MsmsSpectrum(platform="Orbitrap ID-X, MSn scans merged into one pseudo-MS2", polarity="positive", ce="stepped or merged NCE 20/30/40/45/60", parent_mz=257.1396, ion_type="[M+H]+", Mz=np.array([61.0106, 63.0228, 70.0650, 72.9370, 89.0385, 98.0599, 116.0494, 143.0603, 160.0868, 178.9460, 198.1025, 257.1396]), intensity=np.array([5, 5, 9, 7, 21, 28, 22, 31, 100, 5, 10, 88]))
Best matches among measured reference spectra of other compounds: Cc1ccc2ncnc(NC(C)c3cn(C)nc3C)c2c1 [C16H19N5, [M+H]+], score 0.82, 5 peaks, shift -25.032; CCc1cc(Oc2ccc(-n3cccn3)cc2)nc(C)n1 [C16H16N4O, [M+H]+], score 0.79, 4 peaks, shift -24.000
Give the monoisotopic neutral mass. 256.1324
Chemical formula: C14H16N4O
SMILES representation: CN1CC(Nc2ncnc3ccc(C)cc23)CC1=O
